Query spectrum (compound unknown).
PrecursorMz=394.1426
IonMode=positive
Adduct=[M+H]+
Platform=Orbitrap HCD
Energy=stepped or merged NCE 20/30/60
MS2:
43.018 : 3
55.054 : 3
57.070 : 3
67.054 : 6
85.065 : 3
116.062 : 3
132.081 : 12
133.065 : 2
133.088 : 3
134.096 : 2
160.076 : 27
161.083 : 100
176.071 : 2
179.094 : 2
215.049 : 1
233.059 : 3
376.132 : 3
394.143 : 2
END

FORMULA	C18H23N3O5S
SMILES	c1c(CCC(=O)O)cccc1N(C)S(=O)(=O)c1cnn(C2CCOCC2)c1
